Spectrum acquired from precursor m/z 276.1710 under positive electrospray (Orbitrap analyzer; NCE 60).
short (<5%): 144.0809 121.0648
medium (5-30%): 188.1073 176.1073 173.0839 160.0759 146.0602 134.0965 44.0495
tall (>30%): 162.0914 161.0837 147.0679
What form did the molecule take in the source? [M+H]+
Calc. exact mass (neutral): 275.1634
Which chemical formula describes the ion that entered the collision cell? C15H22N3O2+
Neutral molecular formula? C15H21N3O2
Give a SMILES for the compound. CNC(=O)Oc1ccc2c(c1)C1(C)CCN(C)C1N2C
Library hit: physostigmine
